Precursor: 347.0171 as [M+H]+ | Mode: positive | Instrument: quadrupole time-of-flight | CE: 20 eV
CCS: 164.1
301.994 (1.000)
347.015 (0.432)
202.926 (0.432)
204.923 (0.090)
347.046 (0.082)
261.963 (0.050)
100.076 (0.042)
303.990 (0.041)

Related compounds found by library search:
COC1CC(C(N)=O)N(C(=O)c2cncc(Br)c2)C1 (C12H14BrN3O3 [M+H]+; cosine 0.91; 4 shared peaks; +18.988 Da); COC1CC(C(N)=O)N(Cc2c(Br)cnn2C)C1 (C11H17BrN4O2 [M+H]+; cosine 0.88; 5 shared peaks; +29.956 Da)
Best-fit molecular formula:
C13H16BrClN2O2
What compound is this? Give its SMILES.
CC1OCCN(Cc2ccc(Cl)cc2Br)C1C(N)=O
